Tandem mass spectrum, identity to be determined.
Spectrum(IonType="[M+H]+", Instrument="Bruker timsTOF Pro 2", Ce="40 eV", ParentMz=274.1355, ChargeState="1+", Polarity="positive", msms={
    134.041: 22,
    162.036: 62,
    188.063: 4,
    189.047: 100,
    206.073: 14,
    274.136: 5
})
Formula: C15H16FN3O
Smiles: O=C(NC1CCCC1)c1cc(F)ccc1-n1ccnc1
